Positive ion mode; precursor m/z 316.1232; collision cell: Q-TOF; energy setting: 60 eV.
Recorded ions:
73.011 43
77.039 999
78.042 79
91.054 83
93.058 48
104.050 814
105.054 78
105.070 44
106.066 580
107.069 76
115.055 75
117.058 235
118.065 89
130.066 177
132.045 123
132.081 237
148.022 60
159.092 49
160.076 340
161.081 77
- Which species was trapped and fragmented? [M+H]+
- MolecularFormula: C15H17N5OS
- Elucidated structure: O=C1C(SCc2nnnn2C2CC2)CCN1c1ccccc1
- Compound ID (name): 3-{[(1-cyclopropyl-1H-1,2,3,4-tetrazol-5-yl)methyl]sulfanyl}-1-phenylpyrrolidin-2-one
